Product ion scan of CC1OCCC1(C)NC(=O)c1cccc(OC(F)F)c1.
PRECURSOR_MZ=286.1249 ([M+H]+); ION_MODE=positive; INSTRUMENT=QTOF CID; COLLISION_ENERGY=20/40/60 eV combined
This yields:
strong (>30%): 95.0295 99.0808 171.0262 286.1252
medium (5-30%): 75.0234 143.0306 188.0519
weak (<5%): 77.0391 81.0702 92.0260 98.0970 115.0357
Ion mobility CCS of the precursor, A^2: 162.9
